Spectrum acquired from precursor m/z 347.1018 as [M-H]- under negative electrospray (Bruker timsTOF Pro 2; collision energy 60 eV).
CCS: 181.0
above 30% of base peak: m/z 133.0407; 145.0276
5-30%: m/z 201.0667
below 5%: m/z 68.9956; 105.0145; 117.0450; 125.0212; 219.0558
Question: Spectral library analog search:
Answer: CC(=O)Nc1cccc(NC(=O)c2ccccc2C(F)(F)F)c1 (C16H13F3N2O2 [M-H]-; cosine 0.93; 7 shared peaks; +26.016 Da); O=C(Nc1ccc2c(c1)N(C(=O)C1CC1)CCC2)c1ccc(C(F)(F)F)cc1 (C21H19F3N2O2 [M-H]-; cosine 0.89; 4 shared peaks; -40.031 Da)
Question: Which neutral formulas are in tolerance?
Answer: C12H21Cl2F3N4 (-1.3 ppm), C18H15F3N2O2 (+1.5 ppm), C17H20ClF3O2 (-3.8 ppm); 99 CHNOPSFCl formulas within 10 ppm
Question: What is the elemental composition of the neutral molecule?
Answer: C18H15F3N2O2
Question: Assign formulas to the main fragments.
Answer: 201.0667 C11H9N2O2-; 145.0276 C7H4F3-; 133.0407 C7H5N2O-; 117.0450 C7H5N2-
Question: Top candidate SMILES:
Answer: O=C(Nc1cccc(NC(=O)C2CC2)c1)c1ccccc1C(F)(F)F
Question: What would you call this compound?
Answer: N-(3-cyclopropaneamidophenyl)-2-(trifluoromethyl)benzamide
